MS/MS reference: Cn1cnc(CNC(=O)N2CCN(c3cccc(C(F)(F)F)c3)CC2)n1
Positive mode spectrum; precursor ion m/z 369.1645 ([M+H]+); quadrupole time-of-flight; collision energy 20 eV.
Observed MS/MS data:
#mz	int (%)
96.056	6
139.062	28
231.111	100
369.165	5
Ion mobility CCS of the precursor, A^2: 187.2
